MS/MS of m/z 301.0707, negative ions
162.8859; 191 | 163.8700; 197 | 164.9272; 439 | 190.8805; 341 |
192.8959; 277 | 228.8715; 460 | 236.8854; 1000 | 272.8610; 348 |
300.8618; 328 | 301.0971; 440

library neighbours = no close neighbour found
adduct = [M+Cl]-
neutral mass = 266.1015
formula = C11H14N4O4
instrument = Orbitrap ID-X, MSn scans merged into one pseudo-MS2
collision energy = stepped or merged NCE 15/20/40/60
